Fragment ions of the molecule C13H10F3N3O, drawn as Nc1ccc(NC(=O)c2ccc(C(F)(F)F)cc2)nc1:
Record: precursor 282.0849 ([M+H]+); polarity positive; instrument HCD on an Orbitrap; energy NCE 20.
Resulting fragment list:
mz,intensity,formula
111.0552,16,
173.0211,15,C8H4F3O+
264.0750,92,C13H9F3N3+
282.0859,100,C13H11F3N3O+
